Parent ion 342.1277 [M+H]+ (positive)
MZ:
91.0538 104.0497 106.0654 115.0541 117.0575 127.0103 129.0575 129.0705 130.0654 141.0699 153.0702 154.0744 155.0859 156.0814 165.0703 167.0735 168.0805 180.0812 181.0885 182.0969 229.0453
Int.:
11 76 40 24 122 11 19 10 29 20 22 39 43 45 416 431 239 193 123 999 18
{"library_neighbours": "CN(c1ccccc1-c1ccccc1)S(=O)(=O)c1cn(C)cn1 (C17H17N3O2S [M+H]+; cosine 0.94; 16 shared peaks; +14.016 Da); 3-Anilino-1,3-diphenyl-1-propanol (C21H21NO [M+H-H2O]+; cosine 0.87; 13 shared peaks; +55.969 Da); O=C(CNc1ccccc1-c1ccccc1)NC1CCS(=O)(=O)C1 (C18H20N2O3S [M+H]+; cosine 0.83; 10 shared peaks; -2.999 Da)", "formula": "C18H19N3O2S", "rdbe": "11", "smiles": "c1(N(C)S(=O)(=O)c2cn(C)c(C)n2)ccccc1-c1ccccc1", "instrument": "Bruker timsTOF Pro 2", "collision_energy": "60 eV", "ccs": "173.5"}
